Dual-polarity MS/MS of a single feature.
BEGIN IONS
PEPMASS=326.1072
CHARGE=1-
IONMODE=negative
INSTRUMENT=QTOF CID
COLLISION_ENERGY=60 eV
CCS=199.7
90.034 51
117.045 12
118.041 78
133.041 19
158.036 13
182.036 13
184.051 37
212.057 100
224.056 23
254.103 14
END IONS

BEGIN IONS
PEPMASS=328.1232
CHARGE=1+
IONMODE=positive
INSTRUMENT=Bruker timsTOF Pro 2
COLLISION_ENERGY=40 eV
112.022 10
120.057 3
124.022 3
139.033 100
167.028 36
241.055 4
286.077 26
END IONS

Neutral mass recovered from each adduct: 327.1145 from 326.1072 as [M-H]-; 327.1159 from 328.1232 as [M+H]+.
formula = C16H17N5OS
fragments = from the [M+H]+ precursor, 286.077 C13H12N5OS+
smiles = Cc1csc(-c2cnc(C=Cc3ccnn3C(C)C)[nH]c2=O)n1
name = 5-(4-methyl-1,3-thiazol-2-yl)-2-{2-[1-(propan-2-yl)-1H-pyrazol-5-yl]ethenyl}-3,4-dihydropyrimidin-4-one
